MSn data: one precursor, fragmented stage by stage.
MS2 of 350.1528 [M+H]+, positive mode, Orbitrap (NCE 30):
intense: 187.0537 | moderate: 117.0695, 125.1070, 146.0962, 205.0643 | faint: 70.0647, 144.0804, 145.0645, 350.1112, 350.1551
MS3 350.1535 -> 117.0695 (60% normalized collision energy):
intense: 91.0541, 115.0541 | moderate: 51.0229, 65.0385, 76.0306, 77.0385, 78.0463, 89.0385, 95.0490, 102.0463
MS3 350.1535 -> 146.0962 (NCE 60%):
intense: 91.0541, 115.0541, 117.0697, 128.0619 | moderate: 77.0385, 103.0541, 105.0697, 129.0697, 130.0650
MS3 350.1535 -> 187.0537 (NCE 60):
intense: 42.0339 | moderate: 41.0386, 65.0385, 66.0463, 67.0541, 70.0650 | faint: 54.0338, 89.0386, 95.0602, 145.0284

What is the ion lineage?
C17H24N3O3S+ -(C8H15N3O3S)-> C9H9+
C17H24N3O3S+ -(C7H12N2O3S)-> C10H12N+
C17H24N3O3S+ -(C10H13NO)-> C7H11N2O2S+
Formula: C17H23N3O3S
Smiles: CCn1nc(C)c(S(=O)(=O)NCC2Cc3ccccc3CO2)c1C
